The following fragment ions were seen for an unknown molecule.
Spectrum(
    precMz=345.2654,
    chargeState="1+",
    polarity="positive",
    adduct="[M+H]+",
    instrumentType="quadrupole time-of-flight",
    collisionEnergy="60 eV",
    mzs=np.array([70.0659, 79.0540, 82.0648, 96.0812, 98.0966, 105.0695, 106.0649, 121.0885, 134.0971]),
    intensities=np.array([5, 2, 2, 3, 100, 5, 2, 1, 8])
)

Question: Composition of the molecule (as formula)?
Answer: C20H32N4O
Question: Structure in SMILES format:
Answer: Cc1cccc(C)c1NCC(=O)N1CCN(C2CCCN(C)C2)CC1
